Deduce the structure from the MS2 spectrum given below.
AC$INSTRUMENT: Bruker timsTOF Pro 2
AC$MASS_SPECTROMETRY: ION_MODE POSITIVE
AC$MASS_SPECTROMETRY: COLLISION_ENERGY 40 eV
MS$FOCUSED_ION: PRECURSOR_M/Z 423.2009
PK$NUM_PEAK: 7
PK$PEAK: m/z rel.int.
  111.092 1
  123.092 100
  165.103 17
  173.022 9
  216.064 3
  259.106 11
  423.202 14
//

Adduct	[M+H]+
Formula	C21H25F3N4O2
Smiles	Cc1nn(C)c(C)c1CCC(=O)N1CCN(C(=O)c2cccc(C(F)(F)F)c2)CC1
